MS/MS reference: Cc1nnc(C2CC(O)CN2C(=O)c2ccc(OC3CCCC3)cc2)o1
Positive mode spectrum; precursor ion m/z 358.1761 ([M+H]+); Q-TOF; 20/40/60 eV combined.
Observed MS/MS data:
<mz>65.0391 68.0498 93.0341 121.0291 189.0915 358.1757</mz>
<intensity>2 7 14 100 44 3</intensity>
CCS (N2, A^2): 192.8
